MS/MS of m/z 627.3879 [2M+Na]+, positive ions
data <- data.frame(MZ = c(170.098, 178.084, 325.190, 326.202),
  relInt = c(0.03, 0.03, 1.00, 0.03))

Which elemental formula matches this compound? C18H26N2O2. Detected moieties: alcohol; urea; benzene ring. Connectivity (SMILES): O=C(NC1CCCC1CCO)N1CCc2ccccc2CC1. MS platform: Bruker timsTOF Pro 2. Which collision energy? 60 eV. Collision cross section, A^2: 243.4.
